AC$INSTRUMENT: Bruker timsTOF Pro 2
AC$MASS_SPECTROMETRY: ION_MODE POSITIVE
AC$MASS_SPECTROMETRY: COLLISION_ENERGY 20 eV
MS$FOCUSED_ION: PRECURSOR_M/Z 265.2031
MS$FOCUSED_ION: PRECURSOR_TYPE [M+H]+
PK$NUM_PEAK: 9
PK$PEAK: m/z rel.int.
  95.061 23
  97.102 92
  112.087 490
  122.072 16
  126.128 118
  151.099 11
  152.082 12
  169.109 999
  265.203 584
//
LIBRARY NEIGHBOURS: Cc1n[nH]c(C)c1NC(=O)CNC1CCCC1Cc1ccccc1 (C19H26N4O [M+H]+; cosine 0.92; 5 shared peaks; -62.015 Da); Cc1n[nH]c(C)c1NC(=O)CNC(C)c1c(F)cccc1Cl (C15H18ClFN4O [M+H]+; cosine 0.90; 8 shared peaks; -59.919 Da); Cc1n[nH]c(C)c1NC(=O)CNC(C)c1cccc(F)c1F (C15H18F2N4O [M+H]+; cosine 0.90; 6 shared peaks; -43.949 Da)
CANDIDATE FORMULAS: C11H25FN4O2 (-1.3 ppm), C14H24N4O (+3.1 ppm), C12H29N2O2P (-3.2 ppm), C13H28O5 (+8.1 ppm), C11H28N4OS (-9.7 ppm); 7 CHNOPSFCl formulas within 10 ppm
FORMULA: C14H24N4O
PRECURSOR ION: C14H25N4O+
FRAGMENTS: 169.109 C7H13N4O+, 126.128 C8H16N+, 112.087 C5H10N3+, 97.102 C7H13+
SMILES: O=C(CNC1CCCC1(C)C)Nc1c(C)n[nH]c1C
